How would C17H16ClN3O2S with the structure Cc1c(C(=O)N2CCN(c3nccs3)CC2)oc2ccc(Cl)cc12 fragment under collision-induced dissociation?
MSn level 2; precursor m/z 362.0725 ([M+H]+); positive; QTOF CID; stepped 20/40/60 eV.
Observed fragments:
high: m/z 193.006, 362.073 [C17H17ClN3O2S+]
mid: m/z 101.039 [C8H5+], 102.047 [C8H6+], 137.016 [C8H6Cl+], 196.055 [C8H10N3OS+]
low: m/z 149.016 [C9H6Cl+], 165.011 [C9H6ClO+], 236.048 [C12H11ClNO2+]
Ion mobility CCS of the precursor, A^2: 189.2
